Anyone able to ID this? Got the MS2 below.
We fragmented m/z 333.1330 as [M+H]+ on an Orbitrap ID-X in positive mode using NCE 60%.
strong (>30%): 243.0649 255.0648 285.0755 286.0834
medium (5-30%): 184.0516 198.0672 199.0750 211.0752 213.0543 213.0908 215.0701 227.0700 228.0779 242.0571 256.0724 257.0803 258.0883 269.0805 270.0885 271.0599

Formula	C18H20O6
Groups	ester, methoxy, benzene ring
Smiles	COC(=O)c1ccc(OC)c(-c2c(OC)cc(OC)cc2OC)c1
